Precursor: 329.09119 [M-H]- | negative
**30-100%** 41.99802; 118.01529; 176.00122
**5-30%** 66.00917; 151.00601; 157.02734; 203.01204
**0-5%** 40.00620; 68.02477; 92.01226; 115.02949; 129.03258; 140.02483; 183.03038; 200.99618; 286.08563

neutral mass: 330.0996
formula: C15H15ClN6O
smiles: Clc1cccc(Nc2nc3nonc3nc2N2CCCCC2)c1
instrument: Orbitrap ID-X
collision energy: 60% (normalized)
